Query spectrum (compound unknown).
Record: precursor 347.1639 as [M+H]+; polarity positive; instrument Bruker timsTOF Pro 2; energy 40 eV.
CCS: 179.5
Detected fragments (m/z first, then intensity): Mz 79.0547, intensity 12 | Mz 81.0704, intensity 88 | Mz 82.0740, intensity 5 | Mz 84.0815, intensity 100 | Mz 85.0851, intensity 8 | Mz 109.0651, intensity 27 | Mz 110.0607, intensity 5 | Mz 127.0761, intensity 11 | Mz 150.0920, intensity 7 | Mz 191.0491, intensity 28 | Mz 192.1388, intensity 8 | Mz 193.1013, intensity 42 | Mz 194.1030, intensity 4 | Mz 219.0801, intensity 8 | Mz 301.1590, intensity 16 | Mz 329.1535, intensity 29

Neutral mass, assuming [M+H]+: 347.1639 - 1.0073 = 346.1566 Da.
Of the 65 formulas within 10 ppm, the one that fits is C15H26N2O5S (+1.1 ppm, RDBE 4).
The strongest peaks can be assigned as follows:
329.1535 C15H25N2O4S+, loss of water (H2O)
301.1590 C14H25N2O3S+, loss of formic acid (or H2O + CO) (CH2O2)
109.0651 C7H9O+, loss of C8H18N2O4S
84.0815 C5H10N+, loss of C10H17NO5S; tetrahydropyridinium (piperidine type)
81.0704 C6H9+, loss of C9H18N2O5S
Possible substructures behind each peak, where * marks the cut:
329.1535 *C(=O)C1CCCC(C(=O)N2CCC(N(C)S(C)(=O)=O)CC2)C1
301.1590 *C1CCCC(C(=O)N2CCC(N(C)S(C)(=O)=O)CC2)C1
84.0815 *C1CCN(*)CC1
81.0704 *C1CCCC(*)C1
The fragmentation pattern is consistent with C(=O)(O)C1CCCC(C(=O)N2CCC(N(C)S(C)(=O)=O)CC2)C1, formula C15H26N2O5S.
